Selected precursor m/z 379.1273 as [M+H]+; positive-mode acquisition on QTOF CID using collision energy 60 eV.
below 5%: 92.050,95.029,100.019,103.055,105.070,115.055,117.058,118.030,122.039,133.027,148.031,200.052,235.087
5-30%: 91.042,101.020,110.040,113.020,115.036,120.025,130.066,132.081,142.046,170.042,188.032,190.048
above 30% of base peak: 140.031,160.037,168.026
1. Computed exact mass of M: 378.1191
2. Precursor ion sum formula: C19H18F3N2O3+
3. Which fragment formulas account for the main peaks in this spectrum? 190.048 C8H7F3NO+, 188.032 C8H5F3NO+, 170.042 C8H6F2NO+, 160.037 C7H5F3N+, 142.046 C7H6F2N+, 140.031 C7H4F2N+, 132.081 C9H10N+, 130.066 C9H8N+
4. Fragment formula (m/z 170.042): C8H6F2NO+
5. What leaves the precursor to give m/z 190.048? C11H11NO2
6. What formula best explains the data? C19H17F3N2O3
7. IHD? 11
8. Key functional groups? ester; amide; methoxy; benzene ring; pyridine; trifluoromethyl
9. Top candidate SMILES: COC(=O)C1c2ccccc2CCN1C(=O)c1ccc(C(F)(F)F)nc1C
